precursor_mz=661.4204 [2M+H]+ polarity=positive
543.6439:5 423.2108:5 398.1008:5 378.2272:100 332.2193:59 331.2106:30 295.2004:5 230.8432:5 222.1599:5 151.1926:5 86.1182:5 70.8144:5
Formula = C18H26N4O2
Precursor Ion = C36H53N8O4+
Smiles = CCCn1c(C)nnc1CNC(CC)c1ccc2c(c1)OCCO2
Name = [1-(2,3-dihydro-1,4-benzodioxin-6-yl)propyl][(5-methyl-4-propyl-4H-1,2,4-triazol-3-yl)methyl]amine
Instrument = Bruker timsTOF Pro 2
Collision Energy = 20 eV
Ccs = 247.6
